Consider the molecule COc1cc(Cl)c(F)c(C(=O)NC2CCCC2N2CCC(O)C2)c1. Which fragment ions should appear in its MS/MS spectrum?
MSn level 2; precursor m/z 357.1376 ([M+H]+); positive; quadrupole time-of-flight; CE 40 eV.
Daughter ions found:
mz:
145.9935 154.1232 159.0017 161.0171 186.9964 204.0228 270.0701
Intensity:
0.03 0.03 0.04 0.09 1.00 0.63 0.24
Collision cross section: 183.0
